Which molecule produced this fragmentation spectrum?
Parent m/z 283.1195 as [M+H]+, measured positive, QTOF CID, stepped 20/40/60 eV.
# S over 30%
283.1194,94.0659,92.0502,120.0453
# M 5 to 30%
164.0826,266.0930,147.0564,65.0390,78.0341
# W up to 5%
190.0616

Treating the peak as [M+H]+ leaves a neutral of 283.1195 - 1.0073 = 282.1122 Da.
Of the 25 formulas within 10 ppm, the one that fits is C15H14N4O2 (+1.9 ppm, RDBE 11).
Assign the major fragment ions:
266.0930 C15H12N3O2+, loss of ammonia (H3N)
164.0826 C8H10N3O+, loss of C7H5NO
147.0564 C8H7N2O+, loss of C7H8N2O
120.0453 C7H6NO+, loss of C8H9N3O
94.0659 C6H8N+, loss of C9H7N3O2
92.0502 C6H6N+, loss of C9H9N3O2
78.0341 C5H4N+, loss of C10H11N3O2
Which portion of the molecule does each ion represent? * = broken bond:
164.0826 *Nc1ncnc2oc(C)c(C)c12
147.0564 *c1ncnc2oc(C)c(C)c12
120.0453 *C(=O)c1cccnc1C
94.0659 *c1cccnc1C
Identified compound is N-{5,6-dimethylfuro[2,3-d]pyrimidin-4-yl}-2-methylpyridine-3-carboxamide; C15H14N4O2; Cc1ncccc1C(=O)Nc1ncnc2oc(C)c(C)c12
